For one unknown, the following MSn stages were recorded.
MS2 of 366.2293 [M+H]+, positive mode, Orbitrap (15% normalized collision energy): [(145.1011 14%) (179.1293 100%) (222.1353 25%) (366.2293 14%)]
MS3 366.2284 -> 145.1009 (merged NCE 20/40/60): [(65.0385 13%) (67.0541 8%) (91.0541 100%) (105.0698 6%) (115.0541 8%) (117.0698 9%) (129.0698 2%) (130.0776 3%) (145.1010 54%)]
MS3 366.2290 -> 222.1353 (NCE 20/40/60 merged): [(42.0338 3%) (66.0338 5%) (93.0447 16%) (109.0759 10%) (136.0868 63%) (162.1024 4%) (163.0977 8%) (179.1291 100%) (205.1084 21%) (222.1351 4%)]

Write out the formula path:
C21H28N5O+ -(C10H15N5O)-> C11H13+
C21H28N5O+ -(C11H12)-> C10H16N5O+
1. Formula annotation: C21H27N5O
2. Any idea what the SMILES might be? C=CCCC(NC(=O)N1CCN(c2nccnc2C)CC1)c1ccccc1
